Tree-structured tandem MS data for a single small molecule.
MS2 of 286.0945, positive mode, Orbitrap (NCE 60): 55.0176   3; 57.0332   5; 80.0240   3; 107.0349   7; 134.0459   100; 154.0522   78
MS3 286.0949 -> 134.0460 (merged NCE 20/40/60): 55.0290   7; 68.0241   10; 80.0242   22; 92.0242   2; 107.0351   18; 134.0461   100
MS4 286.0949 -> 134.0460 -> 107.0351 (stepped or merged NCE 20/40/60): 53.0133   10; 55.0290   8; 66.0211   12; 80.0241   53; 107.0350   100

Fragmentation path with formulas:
C10H13FN5O4+ -(C5H9FO4)-> C5H4N5+ -(CHN)-> C4H3N4+
1. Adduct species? [M+H]+
2. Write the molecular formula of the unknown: C10H12FN5O4
3. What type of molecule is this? Nucleosides, nucleotides, and analogues / Purine nucleosides
4. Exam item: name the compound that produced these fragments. Fludarabine
5. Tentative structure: Nc1nc(F)nc2c1ncn2C1OC(CO)C(O)C1O
